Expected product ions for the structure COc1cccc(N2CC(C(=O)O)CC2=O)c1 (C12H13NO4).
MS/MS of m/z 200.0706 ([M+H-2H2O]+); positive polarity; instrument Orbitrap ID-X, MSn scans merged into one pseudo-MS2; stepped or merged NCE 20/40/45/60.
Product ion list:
77.0385 (64) <C6H5+>; 91.0541 (80) <C7H7+>; 95.0490 (61) <C6H7O+>; 103.0541 (54); 115.0541 (148); 128.0493 (60) <C9H6N+>; 142.0651 (36) <C10H8N+>; 143.0728 (214) <C10H9N+>; 144.0807 (746) <C10H10N+>; 145.0646 (36) <C10H9O+>; 172.0756 (999) <C11H10NO+>; 200.0708 (773) <C12H10NO2+>
